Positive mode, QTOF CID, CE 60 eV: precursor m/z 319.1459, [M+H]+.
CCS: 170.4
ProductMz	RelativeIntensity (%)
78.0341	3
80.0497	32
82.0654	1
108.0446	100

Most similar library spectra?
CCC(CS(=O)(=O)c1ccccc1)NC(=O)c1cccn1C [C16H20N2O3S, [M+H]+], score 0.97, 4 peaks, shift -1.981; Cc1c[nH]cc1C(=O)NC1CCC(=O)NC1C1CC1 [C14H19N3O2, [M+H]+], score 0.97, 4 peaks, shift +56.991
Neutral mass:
318.1380
Molecular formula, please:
C17H19FN2O3
State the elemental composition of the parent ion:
C17H20FN2O3+
Product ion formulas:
108.0446 C6H6NO+; 80.0497 C5H6N+; 78.0341 C5H4N+
Annotation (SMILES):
Cn1cccc1C(=O)Nc1cc(F)ccc1OCC1CCCO1
